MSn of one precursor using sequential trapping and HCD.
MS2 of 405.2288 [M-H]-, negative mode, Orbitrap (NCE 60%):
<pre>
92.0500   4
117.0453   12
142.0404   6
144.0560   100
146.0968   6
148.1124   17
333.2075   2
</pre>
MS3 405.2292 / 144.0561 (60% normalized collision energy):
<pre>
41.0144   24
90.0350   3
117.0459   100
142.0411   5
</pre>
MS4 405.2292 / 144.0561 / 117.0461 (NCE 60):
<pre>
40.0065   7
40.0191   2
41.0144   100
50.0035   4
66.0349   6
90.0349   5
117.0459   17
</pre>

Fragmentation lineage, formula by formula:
C24H29N4O2-, minus C16H23NO2 gives C8H6N3-, minus CHN gives C7H5N2-
{"formula": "C24H30N4O2", "smiles": "CCCCN(CCCNc1nc(C(=O)OCC)nc2ccccc12)c1ccccc1"}
